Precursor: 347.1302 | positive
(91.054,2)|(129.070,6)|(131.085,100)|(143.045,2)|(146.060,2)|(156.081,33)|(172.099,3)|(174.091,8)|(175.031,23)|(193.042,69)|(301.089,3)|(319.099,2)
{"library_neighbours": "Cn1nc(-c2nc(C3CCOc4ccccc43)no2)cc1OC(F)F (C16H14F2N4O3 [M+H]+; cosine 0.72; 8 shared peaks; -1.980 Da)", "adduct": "[M+H]+", "formula": "C17H16F2N4O2", "fragments": "172.099 C11H12N2+; 131.085 C10H11+; 129.070 C10H9+", "smiles": "Cn1nc(-c2nc(C3CCCc4ccccc43)no2)cc1OC(F)F", "instrument": "Orbitrap ID-X", "collision_energy": "NCE 30"}
